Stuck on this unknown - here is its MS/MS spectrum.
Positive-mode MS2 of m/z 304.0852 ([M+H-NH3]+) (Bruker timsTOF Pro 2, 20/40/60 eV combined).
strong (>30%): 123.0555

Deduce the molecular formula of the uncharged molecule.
C15H17ClN4O2
Assigned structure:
N(C(=O)c1cnn(C)c1C)C(C)(C(N)=O)c1cccc(Cl)c1
Which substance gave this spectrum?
2-(3-chlorophenyl)-2-[(1,5-dimethyl-1H-pyrazol-4-yl)formamido]propanamide
